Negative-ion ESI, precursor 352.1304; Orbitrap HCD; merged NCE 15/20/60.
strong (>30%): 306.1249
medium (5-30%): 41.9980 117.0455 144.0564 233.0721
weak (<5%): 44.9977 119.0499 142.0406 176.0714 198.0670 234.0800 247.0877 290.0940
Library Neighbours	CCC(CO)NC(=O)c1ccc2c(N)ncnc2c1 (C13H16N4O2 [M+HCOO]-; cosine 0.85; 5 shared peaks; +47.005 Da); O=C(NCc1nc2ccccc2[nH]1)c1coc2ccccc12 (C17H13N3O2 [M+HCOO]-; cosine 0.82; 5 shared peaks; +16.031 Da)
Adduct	[M+HCOO]-
Candidate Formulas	C18H17N3O2 (+0.4 ppm), C10H18F5N3O2 (+0.9 ppm), C12H22ClF4NO (-1.3 ppm), C10H21N5O4S (+2.5 ppm), C13H17F4N3O (+4.6 ppm); 17 CHNOPSFCl formulas within 5 ppm
Formula	C18H17N3O2
Fragments	306.1249 C18H16N3O2-; 233.0721 C15H9N2O-; 144.0564 C8H6N3-; 117.0455 C7H5N2-; 41.9980 CNO-
Diagnostic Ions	41.9980 = cyanate
Class	Organoheterocyclic compounds > Benzodiazepines
Groups	lactam; methoxy; aniline nitrogen; benzene ring
Smiles	c1(OC)ccc(C2Nc3ccccc3NC3=C2C(=O)NC3)cc1
